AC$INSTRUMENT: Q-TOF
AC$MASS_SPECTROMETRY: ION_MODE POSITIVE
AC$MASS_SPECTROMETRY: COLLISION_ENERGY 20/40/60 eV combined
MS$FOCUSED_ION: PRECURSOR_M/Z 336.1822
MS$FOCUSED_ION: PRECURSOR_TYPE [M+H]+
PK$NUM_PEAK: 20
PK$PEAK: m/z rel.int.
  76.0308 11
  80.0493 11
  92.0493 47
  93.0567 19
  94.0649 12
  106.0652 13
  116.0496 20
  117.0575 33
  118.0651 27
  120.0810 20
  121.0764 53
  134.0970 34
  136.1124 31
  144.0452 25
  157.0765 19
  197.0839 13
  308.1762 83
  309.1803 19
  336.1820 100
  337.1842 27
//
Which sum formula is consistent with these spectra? C19H21N5O. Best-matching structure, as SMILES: CC(C)C(c1cccnc1)N(C)C(=O)c1cccc(-n2ccnn2)c1. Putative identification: N-methyl-N-[2-methyl-1-(pyridin-3-yl)propyl]-3-(1H-1,2,3-triazol-1-yl)benzamide.
